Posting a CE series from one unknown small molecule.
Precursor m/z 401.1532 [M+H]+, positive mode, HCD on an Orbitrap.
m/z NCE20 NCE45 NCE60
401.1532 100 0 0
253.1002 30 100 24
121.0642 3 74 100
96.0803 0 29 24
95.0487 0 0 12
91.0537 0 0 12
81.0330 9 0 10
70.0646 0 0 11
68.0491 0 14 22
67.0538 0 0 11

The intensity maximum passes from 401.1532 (C21H25N2O4S+) at low energy to 121.0642 (C8H9O+) at high energy.
{"fragments": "253.1002 C12H17N2O2S+, 121.0642 C8H9O+, 96.0803 C6H10N+, 95.0487 C6H7O+, 91.0537 C7H7+, 70.0646 C4H8N+, 68.0491 C4H6N+, 67.0538 C5H7+", "formula": "C21H24N2O4S", "smiles": "COc1cccc(CC(=O)N2CC3CC2CC3NS(=O)(=O)c2ccccc2)c1"}
